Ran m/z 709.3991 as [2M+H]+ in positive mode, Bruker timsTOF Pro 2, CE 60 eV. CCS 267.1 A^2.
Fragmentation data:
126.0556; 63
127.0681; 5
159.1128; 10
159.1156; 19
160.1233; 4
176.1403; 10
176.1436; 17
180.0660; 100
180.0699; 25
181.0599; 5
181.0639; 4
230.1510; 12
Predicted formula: C21H26N2O3. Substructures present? amide; benzene ring; pyridine; piperidine. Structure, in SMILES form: Cc1ccc(C2CCCCN2C(=O)CCn2c(C)cc(O)cc2=O)cc1.
